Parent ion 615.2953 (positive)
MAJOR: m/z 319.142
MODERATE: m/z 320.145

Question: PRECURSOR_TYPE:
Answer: [2M+Na]+
Question: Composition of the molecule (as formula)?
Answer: C18H20N2O2
Question: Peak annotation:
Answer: 319.142 C18H20N2NaO2+
Question: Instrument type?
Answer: Bruker timsTOF Pro 2
Question: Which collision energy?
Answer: 40 eV
Question: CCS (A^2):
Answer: 256.7
